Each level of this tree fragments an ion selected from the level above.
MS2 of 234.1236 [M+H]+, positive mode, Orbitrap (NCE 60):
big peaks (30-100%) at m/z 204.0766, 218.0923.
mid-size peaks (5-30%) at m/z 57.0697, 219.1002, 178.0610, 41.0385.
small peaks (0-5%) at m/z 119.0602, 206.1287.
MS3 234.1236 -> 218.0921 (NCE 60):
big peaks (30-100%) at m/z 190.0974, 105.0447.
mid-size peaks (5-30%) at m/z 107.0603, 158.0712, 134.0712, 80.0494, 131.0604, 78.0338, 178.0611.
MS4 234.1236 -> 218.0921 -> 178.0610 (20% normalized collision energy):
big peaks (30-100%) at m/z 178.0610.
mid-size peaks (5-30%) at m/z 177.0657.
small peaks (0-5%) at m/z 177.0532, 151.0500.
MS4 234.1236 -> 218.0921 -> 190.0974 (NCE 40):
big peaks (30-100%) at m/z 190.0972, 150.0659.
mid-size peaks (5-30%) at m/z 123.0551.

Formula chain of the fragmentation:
C12H16N3O2+ -(CH4)-> C11H12N3O2+ -(C3H4)-> C8H8N3O2+
C12H16N3O2+ -(CH4)-> C11H12N3O2+ -(CO)-> C10H12N3O+
FORMULA	C12H15N3O2
SMILES	Cn1nc(C(C)(C)C)c2cc(C(=O)O)cnc21
